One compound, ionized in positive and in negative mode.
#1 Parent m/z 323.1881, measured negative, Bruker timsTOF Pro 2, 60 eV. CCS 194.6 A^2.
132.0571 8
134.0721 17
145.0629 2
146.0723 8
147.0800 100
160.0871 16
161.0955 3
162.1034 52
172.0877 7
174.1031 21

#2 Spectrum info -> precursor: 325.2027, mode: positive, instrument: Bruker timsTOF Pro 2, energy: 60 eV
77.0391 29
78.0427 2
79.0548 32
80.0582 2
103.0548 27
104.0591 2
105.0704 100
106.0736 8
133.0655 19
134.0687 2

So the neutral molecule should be 324.1954 from 323.1881 as [M-H]-; 324.1954 from 325.2027 as [M+H]+.
Identify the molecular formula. C19H24N4O
Fragmentation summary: from the [M+H]+ precursor, 133.0655 C9H9O+, 105.0704 C8H9+, 103.0548 C8H7+, 77.0391 C6H5+
What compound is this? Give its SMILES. Cc1cc(C)cc(C(=O)N2CCC(c3n[nH]c(C4CC4)n3)CC2)c1
